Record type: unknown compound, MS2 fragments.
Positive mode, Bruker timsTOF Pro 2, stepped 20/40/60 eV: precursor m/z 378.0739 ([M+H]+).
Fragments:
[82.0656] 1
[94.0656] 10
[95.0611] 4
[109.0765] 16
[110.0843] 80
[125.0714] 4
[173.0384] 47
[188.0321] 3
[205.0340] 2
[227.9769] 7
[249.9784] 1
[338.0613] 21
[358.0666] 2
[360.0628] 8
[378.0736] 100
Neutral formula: C14H14F3N3O4S
Structure, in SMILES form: c1cc(NS(=O)(=O)c2c(C)nn(C)c2C)cc(C(F)(F)F)c1C(=O)O
